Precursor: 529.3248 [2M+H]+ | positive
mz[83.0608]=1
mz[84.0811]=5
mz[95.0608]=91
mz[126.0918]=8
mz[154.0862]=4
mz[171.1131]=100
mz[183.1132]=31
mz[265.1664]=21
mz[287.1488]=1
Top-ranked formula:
C13H20N4O2
Which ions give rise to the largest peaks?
265.1664 C13H21N4O2+, 183.1132 C9H15N2O2+, 171.1131 C8H15N2O2+, 154.0862 C8H12NO2+, 126.0918 C7H12NO+, 95.0608 C5H7N2+, 84.0811 C5H10N+
Please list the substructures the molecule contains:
amide; pyrrolidine; pyrazole
Translate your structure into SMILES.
CC(=O)N1CCC(C)(C(=O)NCc2c[nH]nc2C)C1
Instrument:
Bruker timsTOF Pro 2
Which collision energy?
40 eV
Collision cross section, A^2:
221.2
